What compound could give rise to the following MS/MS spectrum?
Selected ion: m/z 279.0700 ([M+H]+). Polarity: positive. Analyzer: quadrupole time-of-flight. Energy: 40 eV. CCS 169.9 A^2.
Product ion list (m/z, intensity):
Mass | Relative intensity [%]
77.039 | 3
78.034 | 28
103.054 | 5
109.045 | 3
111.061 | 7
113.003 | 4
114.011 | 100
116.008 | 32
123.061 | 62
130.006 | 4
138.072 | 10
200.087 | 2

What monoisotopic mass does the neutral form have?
278.0622
Which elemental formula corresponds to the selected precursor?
C14H13ClFN2O+
MS2 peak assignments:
138.072 C8H9FN+, 123.061 C8H8F+, 114.011 C5H5ClN+, 111.061 C7H8F+, 78.034 C5H4N+
The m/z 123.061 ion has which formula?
C8H8F+
Which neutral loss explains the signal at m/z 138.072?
C6H4ClNO
Key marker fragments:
109.045 = fluorobenzyl, 77.039 = phenyl
Composition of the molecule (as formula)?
C14H12ClFN2O
How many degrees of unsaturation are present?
9
Functional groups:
amide, benzene ring, pyridine, aryl fluoride, aryl chloride
What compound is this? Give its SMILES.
Cc1cc(CNC(=O)c2ccncc2Cl)ccc1F
